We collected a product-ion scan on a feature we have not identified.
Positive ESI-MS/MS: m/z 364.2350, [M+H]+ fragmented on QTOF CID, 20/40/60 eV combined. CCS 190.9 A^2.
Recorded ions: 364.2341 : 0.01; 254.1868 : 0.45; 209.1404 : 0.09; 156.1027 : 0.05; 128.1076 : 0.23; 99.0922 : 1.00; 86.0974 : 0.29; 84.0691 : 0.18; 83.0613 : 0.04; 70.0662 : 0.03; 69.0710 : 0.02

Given [M+H]+, one obtains M = 364.2350 - 1.0073 = 363.2277 Da.
There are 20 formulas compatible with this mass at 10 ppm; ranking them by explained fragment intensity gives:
C15H30FN5O4 -1.3 ppm, 100%
C18H29N5O3 +1.9 ppm, 100%
C16H34N3O4P -2.7 ppm, 100%
C12H30N9O2P +4.7 ppm, 100%
Candidate C18H29N5O3 preferred (+1.9 ppm, RDBE 7); candidates such as C15H30FN5O4 achieve the same coverage only with more heteroatom kinds.
Working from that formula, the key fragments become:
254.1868 C13H24N3O2+, loss of C5H6N2O
209.1404 C10H17N4O+, loss of C8H13NO2
156.1027 C8H14NO2+, loss of C10H16N4O
128.1076 C7H14NO+, loss of C11H16N4O2
99.0922 C5H11N2+, loss of C13H19N3O3
86.0974 C5H12N+, loss of C13H18N4O3; leucine/isoleucine immonium
84.0691 C4H8N2+, loss of C14H22N3O3
83.0613 C4H7N2+, loss of C14H23N3O3
Which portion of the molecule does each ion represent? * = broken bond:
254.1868 *C1CN(C(=O)C(NC(C)=O)C(C)CC)CCN1C
209.1404 *N1CCN(C)C(c2nc(C3CC3)no2)C1
156.1027 *C(=O)C(NC(C)=O)C(C)CC
128.1076 *C(NC(C)=O)C(C)CC
The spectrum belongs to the C18H29N5O3 compound CCC(C)C(NC(C)=O)C(=O)N1CCN(C)C(c2nc(C3CC3)no2)C1.
